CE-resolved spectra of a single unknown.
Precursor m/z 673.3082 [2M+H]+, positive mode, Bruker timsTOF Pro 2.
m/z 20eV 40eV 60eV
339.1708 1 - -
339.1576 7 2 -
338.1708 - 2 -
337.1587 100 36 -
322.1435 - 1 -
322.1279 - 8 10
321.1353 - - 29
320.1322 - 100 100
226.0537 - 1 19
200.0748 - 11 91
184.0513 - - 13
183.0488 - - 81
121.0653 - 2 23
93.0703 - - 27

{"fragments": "320.1322 C17H22NO3S+; 226.0537 C10H12NO3S+; 200.0748 C9H14NO2S+; 183.0488 C9H11O2S+; 121.0653 C8H9O+; 93.0703 C7H9+", "formula": "C17H24N2O3S", "smiles": "CS(=O)(=O)c1ccccc1CCNC(=O)C1CC2CC(N)C2C1", "name": "rac-(1R,5R,6S)-6-amino-N-[2-(2-methanesulfonylphenyl)ethyl]bicyclo[3.2.0]heptane-3-carboxamide"}
